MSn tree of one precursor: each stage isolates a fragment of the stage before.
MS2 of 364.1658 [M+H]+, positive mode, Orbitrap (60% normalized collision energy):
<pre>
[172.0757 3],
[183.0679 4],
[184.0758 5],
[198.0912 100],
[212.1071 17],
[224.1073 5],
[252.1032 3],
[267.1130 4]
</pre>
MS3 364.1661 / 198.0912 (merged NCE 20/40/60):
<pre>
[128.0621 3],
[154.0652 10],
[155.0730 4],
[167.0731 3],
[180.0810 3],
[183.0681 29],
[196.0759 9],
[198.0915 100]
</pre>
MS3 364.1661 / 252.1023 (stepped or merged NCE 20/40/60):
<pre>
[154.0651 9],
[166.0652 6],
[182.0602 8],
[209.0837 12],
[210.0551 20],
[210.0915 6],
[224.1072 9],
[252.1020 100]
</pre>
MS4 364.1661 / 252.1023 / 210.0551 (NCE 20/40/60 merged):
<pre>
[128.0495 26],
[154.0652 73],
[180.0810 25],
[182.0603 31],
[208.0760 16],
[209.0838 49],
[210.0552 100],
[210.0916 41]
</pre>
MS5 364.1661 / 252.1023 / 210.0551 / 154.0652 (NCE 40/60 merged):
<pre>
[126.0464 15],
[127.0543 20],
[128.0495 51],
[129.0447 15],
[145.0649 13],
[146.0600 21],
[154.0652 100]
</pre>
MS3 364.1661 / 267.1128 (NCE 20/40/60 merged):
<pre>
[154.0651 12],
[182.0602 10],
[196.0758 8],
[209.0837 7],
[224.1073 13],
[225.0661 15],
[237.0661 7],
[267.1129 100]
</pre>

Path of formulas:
C21H22N3O3+, minus C8H10N2O2 gives C13H12NO+
C21H22N3O3+, minus C5H8N2O gives C16H14NO2+, minus C3H6 gives C13H8NO2+, minus C2O2 gives C11H8N+
C21H22N3O3+, minus C5H7NO gives C16H15N2O2+
Question: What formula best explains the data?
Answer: C21H21N3O3
Question: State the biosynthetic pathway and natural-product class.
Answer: Alkaloids / Anthranilic acid alkaloids / Benzodiazepine alkaloids
Question: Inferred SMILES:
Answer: CC1(C)C=CN2C(=O)C3=CCCN3C(=O)C2CC12Nc1ccccc1C2=O
Question: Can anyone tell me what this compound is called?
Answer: Austamide
